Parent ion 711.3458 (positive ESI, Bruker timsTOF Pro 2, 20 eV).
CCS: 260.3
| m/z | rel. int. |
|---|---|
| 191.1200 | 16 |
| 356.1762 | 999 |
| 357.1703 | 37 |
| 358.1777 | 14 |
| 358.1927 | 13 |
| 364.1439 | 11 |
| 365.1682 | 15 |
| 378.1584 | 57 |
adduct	[2M+H]+
formula	C20H22FN3O2
smiles	Cc1cc(F)ccc1NCC(=O)NCc1cccc(NC(=O)C2CC2)c1
name	N-[3-({2-[(4-fluoro-2-methylphenyl)amino]acetamido}methyl)phenyl]cyclopropanecarboxamide
